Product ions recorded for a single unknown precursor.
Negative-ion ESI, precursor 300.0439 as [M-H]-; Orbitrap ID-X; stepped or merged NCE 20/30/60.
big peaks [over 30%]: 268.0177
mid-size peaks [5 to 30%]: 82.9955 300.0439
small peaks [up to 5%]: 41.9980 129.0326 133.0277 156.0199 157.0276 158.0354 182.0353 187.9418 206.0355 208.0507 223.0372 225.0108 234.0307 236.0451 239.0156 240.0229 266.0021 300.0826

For [M-H]- the neutral molecule weighs 300.0439 + 1.0073 = 301.0512.
26 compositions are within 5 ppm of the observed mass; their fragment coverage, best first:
C14H11N3O3S -3.1 ppm, 95%
C14H8F5NO -4.7 ppm, 84%
C9H14F2NO6P -5.0 ppm, 75%
C8H10F3N3O6 -3.3 ppm, 72%
The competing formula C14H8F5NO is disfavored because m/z 82.9955, explained by C14H11N3O3S as C4H3S-, is not a subformula ion of it.
Most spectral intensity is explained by C14H11N3O3S; it sits at -3.1 ppm with RDBE 11.
Formulas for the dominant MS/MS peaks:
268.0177 C13H6N3O2S-, loss of methanol (CH4O)
240.0229 C12H6N3OS-, loss of C2H4O2
182.0353 C10H4N3O-, loss of C4H6O2S
158.0354 C8H4N3O-, loss of C6H6O2S
157.0276 C8H3N3O-, loss of C6H7O2S
156.0199 C8H2N3O-, loss of C6H8O2S
82.9955 C4H3S-, loss of C10H7N3O3
Based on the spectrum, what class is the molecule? Organoheterocyclic compounds > Benzimidazoles
The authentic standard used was nocodazole, C14H11N3O3S, SMILES COC(=O)Nc1nc2ccc(C(=O)c3cccs3)cc2[nH]1.
